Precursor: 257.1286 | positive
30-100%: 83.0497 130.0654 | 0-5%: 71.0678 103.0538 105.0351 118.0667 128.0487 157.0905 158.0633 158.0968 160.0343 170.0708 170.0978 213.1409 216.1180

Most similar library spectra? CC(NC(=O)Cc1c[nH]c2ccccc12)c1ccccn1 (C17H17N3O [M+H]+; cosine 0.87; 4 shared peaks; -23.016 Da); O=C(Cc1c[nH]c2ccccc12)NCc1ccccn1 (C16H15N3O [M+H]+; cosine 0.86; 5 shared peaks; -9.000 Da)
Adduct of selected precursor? [M+H-H2O]+
Candidate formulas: C7H20ClFN6O2 (-0.5 ppm), C15H18N2O3 (+0.5 ppm), C11H22F3O2P (+3.4 ppm); 19 CHNOPSFCl formulas within 10 ppm
Determine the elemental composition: C15H18N2O3
Main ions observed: 130.0654 C9H8N+, 83.0497 C5H7O+
Precursor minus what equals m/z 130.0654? C6H9NO2
Q: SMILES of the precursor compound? CC(C)(CC(=O)O)NC(=O)Cn1ccc2ccccc21
Which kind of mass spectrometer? Bruker timsTOF Pro 2
Energy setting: 40 eV
CCS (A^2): 154.3
